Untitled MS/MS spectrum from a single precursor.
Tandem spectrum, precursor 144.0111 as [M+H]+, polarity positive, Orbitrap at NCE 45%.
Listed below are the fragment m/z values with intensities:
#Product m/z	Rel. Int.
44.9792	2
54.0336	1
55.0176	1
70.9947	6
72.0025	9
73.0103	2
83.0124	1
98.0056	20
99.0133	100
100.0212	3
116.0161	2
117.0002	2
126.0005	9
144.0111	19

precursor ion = C5H6NO2S+
fragments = 126.0005 C5H4NOS+; 99.0133 C4H5NS+; 98.0056 C4H4NS+
formula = C5H5NO2S
smiles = O=C(O)Cc1cncs1
name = 2-(Thiazol-5-yl)acetic acid
